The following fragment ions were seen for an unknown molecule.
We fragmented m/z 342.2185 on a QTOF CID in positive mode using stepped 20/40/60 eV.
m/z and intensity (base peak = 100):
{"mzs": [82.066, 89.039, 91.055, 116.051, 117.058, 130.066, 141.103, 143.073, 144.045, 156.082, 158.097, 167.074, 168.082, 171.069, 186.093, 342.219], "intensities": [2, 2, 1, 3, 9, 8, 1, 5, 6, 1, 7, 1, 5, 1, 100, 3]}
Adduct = [M+H]+
Neutral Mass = 341.2103
Fragments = 186.093 C12H12NO+; 130.066 C9H8N+; 117.058 C8H7N+
Formula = C20H27N3O2
Rdbe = 9
Smiles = CCCn1c(C(=O)N(C)CC2CCN(C(C)=O)C2)cc2ccccc21
